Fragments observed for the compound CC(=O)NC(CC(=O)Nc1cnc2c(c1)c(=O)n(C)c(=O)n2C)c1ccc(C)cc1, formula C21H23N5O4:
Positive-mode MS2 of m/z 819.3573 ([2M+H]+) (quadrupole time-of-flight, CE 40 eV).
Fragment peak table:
410.1824|19
351.1451|24
233.0679|4
204.1027|100
162.0919|52
145.0651|10
119.0861|18
